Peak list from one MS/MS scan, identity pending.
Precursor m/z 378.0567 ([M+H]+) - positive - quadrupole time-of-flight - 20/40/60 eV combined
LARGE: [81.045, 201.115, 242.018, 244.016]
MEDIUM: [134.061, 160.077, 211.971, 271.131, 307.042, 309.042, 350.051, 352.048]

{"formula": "C15H16BrN5O2", "smiles": "Cc1cc2c(cc1Br)N(C(=O)C1(n3cnnn3)CC1)CC(C)O2"}
